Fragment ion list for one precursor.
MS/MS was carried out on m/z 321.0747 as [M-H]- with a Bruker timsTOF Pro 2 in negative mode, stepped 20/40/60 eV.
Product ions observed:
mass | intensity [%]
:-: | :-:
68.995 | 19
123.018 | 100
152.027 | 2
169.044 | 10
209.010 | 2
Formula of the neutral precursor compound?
C10H13F3N6OS
Compound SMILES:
n1nc(SC(C)c2nc(C(C)C)no2)n(CC(F)(F)F)n1
